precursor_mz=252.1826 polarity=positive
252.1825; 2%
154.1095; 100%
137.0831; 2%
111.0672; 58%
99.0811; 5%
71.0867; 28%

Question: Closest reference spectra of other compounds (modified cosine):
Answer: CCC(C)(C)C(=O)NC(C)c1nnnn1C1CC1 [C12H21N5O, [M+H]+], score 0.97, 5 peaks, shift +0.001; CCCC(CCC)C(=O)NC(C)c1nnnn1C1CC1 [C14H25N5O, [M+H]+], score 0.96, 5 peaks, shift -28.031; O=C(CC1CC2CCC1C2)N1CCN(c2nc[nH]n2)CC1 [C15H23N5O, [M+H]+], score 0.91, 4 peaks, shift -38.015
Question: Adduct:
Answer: [M+H]+
Question: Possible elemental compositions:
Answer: C12H21N5O (+2.8 ppm), C10H26N3O2P (-3.7 ppm), C11H26ClN3O (-4.4 ppm), C11H25NO5 (+8.2 ppm); 5 CHNOPSFCl formulas within 10 ppm
Question: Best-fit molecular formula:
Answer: C12H21N5O
Question: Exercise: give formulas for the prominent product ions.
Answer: 154.1095 C6H12N5+; 111.0672 C4H7N4+; 99.0811 C6H11O+; 71.0867 C5H11+
Question: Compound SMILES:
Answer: CCC(CC)C(=O)NC(C)c1nnnn1C1CC1
Question: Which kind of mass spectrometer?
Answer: Bruker timsTOF Pro 2
Question: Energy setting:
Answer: stepped 20/40/60 eV
Question: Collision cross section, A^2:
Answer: 158.8
